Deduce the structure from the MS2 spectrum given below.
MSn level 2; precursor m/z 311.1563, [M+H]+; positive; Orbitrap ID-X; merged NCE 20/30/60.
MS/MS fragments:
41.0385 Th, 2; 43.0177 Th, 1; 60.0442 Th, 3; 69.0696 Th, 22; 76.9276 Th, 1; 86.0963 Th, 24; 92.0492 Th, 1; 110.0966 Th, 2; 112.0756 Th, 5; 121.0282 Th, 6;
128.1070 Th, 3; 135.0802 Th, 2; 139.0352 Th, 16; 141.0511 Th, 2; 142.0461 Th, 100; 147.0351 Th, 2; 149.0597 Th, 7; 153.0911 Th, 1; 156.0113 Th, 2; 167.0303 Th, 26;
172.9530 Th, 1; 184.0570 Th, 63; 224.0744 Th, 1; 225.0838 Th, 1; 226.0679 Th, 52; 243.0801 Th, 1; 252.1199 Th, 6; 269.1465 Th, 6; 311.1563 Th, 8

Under [M+H]+, neutral M equals 311.1563 - 1.0073 = 310.1490 Da.
Only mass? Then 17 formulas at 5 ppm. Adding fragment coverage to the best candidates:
C10H22N4O7 +0.6 ppm, 53%
C16H20F2N2O2 -0.8 ppm, 80%
C11H26N4O2S2 -2.2 ppm, 61%
C9H20F2N8S -3.1 ppm, 57%
Going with C16H20F2N2O2 here - most fragments fit it, -0.8 ppm off, RDBE 7.
Taking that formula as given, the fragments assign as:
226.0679 C11H10F2NO2+, loss of C5H11N
184.0570 C9H8F2NO+, loss of C7H13NO
167.0303 C9H5F2O+, loss of C7H16N2O
142.0461 C7H6F2N+, loss of C9H15NO2
139.0352 C8H5F2+, loss of C8H16N2O2
86.0963 C5H12N+, loss of C11H9F2NO2
69.0696 C5H9+, loss of C11H12F2N2O2
Product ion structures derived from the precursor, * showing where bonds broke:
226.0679 *C(=O)CC(NC(C)=O)c1c(F)cccc1F
184.0570 *C(NC(C)=O)c1c(F)cccc1F
167.0303 *C(=O)CC(*)c1c(F)cccc1F
142.0461 *NC(*)c1c(F)cccc1F
Output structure CC(=O)NC(CC(=O)NC1CCCC1)c1c(F)cccc1F, formula C16H20F2N2O2.
